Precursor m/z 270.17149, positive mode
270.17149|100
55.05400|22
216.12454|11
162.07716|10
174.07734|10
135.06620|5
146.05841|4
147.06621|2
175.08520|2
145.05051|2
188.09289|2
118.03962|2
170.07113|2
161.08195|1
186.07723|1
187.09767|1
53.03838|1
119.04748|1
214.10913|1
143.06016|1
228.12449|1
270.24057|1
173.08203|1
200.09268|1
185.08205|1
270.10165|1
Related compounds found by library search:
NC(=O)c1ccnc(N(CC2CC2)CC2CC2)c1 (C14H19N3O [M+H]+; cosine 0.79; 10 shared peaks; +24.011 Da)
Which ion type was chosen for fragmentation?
[M+H]+
Formulas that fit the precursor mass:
C15H19N5 (+0.6 ppm), C11H24FNO5 (+1.3 ppm), C7H23N7O2S (+3.0 ppm), C12H20FN5O (-3.6 ppm)
Elemental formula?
C15H19N5
Sum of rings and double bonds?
9
Candidate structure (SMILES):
Nc1ccc2c(N(CC3CC3)CC3CC3)ncnc2n1
Which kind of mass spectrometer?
Orbitrap ID-X
CE:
NCE 15/20/45/60 merged
